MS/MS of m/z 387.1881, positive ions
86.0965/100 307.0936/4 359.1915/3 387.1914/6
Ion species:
[M+H-NH3]+
Provide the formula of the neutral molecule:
C22H27F2N3O2
Predicted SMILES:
CC(C)(C)C(NC(=O)NC(Cc1ccccc1F)Cc1ccccc1F)C(N)=O
Common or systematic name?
(2S)-2-({[1,3-bis(2-fluorophenyl)propan-2-yl]carbamoyl}amino)-3,3-dimethylbutanamide
Instrument:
Bruker timsTOF Pro 2
Which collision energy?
20 eV
Collision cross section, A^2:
188.7
